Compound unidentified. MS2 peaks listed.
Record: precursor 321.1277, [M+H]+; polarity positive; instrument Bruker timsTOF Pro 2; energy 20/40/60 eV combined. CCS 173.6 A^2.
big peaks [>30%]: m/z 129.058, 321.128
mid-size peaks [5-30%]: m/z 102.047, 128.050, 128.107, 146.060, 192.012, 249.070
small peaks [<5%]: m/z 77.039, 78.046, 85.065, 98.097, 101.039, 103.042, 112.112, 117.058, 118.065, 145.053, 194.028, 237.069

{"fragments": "249.070 C12H13N2O2S+; 237.069 C11H13N2O2S+; 194.028 C9H8NO2S+; 192.012 C9H6NO2S+; 129.058 C9H7N+; 128.107 C7H14NO+; 128.050 C9H6N+", "formula": "C16H20N2O3S", "groups": "sulfonamide, benzene ring, pyridine", "smiles": "C(C1CCOC1)N(CC)S(=O)(=O)c1ccc2ncccc2c1", "name": "N-ethyl-N-[(oxolan-3-yl)methyl]quinoline-6-sulfonamide"}
